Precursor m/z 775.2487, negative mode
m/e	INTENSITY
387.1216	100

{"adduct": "[2M-H]-", "formula": "C20H16N6O3", "fragments": "387.1216 C20H15N6O3-", "instrument": "Bruker timsTOF Pro 2", "collision_energy": "20 eV", "ccs": "269.2"}
